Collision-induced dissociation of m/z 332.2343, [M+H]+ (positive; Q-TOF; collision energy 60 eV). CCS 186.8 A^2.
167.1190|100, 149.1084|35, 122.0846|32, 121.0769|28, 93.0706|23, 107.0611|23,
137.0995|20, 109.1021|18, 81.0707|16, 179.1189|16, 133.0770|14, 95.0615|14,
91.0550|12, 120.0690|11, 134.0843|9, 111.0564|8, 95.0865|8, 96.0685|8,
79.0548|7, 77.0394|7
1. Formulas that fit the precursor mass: C19H29N3O2 (+3.2 ppm), C14H30ClN7 (+5.7 ppm), C12H26FN9O (+7.8 ppm), C24H29N (-9.0 ppm); 13 CHNOPSFCl formulas within 10 ppm
2. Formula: C19H29N3O2
3. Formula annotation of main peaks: 167.1190 C9H15N2O+, 149.1084 C9H13N2+, 122.0846 C7H10N2+, 121.0769 C7H9N2+, 109.1021 C8H13+, 107.0611 C6H7N2+, 93.0706 C7H9+, 81.0707 C6H9+
4. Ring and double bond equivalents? 7
5. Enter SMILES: CC1CCC(=CC(=O)NCC2CCCOC2c2nccn2C)CC1
